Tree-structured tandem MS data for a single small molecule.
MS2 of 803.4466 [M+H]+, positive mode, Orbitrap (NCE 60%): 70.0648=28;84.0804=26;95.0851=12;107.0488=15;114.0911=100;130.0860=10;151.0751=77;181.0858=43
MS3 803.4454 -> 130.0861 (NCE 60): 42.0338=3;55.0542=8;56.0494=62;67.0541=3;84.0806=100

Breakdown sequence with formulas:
C46H63N2O10+ -(C40H51NO8)-> C6H12NO2+
Q: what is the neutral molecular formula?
C46H62N2O10
Assigned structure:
COc1ccc(CCC(OC(=O)C2CCCCN2C(=O)C(c2cc(OC)c(OC)c(OC)c2)C2CCCCC2)c2cccc(OCCN3CCOCC3)c2)cc1OC
Identified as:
SAFit2
